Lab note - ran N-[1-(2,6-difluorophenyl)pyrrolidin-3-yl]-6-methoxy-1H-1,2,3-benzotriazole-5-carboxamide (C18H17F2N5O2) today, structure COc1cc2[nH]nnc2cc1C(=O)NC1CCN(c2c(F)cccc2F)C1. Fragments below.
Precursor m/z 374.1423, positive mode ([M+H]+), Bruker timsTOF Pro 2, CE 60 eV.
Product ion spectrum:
m/z=77.0029, I=2
m/z=77.0268, I=13
m/z=78.0108, I=8
m/z=105.0213, I=9
m/z=106.0054, I=33
m/z=133.0162, I=100
m/z=140.0311, I=12
m/z=142.0470, I=3
m/z=148.0395, I=21
m/z=176.0458, I=9
m/z=182.0778, I=2
